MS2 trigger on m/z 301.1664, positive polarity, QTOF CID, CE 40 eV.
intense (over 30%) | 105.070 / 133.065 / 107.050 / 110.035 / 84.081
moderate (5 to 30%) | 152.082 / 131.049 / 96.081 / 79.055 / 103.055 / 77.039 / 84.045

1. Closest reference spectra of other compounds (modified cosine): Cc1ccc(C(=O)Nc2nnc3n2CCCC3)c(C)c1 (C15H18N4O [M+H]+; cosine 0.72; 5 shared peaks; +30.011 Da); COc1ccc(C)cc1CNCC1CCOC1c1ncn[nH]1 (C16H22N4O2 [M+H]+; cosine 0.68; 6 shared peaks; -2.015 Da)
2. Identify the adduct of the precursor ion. [M+H]+
3. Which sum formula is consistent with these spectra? C16H20N4O2
4. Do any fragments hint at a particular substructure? 77.039 = phenyl
5. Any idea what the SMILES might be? Cc1c(C(=O)NCC2Cc3ccccc3O2)nnn1C(C)C
6. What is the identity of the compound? N-[(2,3-dihydro-1-benzofuran-2-yl)methyl]-5-methyl-1-(propan-2-yl)-1H-1,2,3-triazole-4-carboxamide
